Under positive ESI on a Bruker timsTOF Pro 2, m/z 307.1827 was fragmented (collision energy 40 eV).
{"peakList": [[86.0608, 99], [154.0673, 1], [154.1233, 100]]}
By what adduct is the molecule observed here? [M+H]+. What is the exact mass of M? 306.1744. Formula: C17H23FN2O2. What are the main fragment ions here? 154.1233 C9H16NO+; 86.0608 C4H8NO+. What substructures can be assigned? amide; tertiary amine; benzene ring; morpholine; aryl fluoride. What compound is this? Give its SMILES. C1COCC(C(=O)Nc2cc(C)cc(F)c2)N1C1CCCC1.
